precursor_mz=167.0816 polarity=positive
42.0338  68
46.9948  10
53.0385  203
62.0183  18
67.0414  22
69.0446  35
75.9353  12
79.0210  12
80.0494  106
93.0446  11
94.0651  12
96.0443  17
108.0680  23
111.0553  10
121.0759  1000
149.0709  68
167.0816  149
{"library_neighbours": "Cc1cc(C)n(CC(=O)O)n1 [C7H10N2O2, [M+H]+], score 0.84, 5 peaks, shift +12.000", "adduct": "[M+H]+", "neutral_mass": "166.0742", "formula": "C8H10N2O2", "fragments": "149.0709 C8H9N2O+, 121.0759 C7H9N2+", "rdbe": "5", "smiles": "O=C(O)CCc1ccnc(C)n1", "name": "3-(2-methylpyrimidin-4-yl)propanoic acid", "instrument": "Orbitrap ID-X, MSn scans merged into one pseudo-MS2", "collision_energy": "NCE 20/30/40/60 merged"}
